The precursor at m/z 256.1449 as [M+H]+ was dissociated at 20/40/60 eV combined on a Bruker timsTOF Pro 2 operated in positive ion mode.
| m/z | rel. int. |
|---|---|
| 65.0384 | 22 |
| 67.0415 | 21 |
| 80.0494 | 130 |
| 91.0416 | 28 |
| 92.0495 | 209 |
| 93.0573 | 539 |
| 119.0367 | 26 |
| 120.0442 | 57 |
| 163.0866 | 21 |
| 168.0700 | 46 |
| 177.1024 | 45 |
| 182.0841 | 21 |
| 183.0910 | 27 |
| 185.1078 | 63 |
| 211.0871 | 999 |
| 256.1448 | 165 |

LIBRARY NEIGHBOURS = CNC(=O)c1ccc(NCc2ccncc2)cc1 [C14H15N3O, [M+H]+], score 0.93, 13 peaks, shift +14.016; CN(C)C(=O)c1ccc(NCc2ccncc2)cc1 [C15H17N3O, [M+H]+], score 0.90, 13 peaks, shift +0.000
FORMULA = C15H17N3O
PRECURSOR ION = C15H18N3O+
FRAGMENTS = 211.0871 C13H11N2O+; 185.1078 C12H13N2+; 177.1024 C10H13N2O+; 120.0442 C7H6NO+; 93.0573 C6H7N+; 92.0495 C6H6N+; 80.0494 C5H6N+
SMILES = CCNC(=O)c1ccc(NCc2ccncc2)cc1
NAME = N-ethyl-4-{[(pyridin-4-yl)methyl]amino}benzamide
